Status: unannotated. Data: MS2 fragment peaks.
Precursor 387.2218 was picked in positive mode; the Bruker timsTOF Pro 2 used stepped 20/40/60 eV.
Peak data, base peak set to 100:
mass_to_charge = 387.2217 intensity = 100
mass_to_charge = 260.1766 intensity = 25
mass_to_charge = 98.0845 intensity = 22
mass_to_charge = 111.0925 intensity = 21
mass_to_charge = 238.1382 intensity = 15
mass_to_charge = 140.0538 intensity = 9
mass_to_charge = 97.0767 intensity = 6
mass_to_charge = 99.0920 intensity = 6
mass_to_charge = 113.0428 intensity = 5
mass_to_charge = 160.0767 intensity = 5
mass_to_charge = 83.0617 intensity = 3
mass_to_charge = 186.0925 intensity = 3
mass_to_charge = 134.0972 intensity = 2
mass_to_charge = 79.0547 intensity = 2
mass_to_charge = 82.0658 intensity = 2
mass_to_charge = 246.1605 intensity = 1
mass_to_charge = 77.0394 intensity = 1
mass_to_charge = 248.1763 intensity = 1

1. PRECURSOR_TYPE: [M+H]+
2. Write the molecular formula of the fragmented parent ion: C21H31N4OS+
3. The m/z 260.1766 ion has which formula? C15H22N3O+
4. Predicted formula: C21H30N4OS
5. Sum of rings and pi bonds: 9
6. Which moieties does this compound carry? amide; tertiary amine; benzene ring; piperazine; thiazole
7. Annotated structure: CCc1ccccc1NC(=O)CN1CCN(Cc2ncc(C(C)C)s2)CC1
